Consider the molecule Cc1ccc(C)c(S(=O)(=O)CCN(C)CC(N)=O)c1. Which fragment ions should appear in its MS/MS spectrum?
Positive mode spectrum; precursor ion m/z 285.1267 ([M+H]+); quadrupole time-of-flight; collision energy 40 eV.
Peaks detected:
│ Peak m/z │ intensity │
│ 240.106 │ 35 │
│ 197.064 │ 4 │
│ 169.032 │ 9 │
│ 125.043 │ 3 │
│ 119.086 │ 15 │
│ 105.071 │ 100 │
│ 103.055 │ 5 │
│ 101.071 │ 3 │
│ 91.054 │ 3 │
│ 86.061 │ 12 │
│ 79.055 │ 8 │
│ 77.039 │ 4 │
│ 70.066 │ 15 │
